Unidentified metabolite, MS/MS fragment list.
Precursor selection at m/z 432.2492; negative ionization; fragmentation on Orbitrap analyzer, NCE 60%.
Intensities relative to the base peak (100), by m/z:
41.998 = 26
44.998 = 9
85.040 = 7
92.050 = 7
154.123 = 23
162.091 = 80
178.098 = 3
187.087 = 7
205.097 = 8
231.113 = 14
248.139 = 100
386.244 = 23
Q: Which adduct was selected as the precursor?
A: [M+HCOO]-
Q: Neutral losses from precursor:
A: CH2O2 (formic acid from the adduct) to 386.244
Q: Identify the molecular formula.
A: C22H33N3O3
Q: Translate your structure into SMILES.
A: CC(C)C(=O)Nc1ccc(C(=O)NCCNC(=O)CCC2CCCCC2)cc1
